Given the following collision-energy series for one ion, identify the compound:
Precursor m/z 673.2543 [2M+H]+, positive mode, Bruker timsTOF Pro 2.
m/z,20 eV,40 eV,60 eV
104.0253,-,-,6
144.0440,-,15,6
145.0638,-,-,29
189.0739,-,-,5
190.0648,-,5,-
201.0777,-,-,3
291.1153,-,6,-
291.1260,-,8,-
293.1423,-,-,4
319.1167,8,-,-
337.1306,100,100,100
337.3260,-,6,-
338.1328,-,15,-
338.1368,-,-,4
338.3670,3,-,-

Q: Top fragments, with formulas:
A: 337.1306 C18H17N4O3+, 144.0440 C9H6NO+
Q: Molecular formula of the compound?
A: C18H16N4O3
Q: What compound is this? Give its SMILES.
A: O=C(NCC(C(=O)O)c1ccccc1)c1ccc(-n2ccnn2)cc1
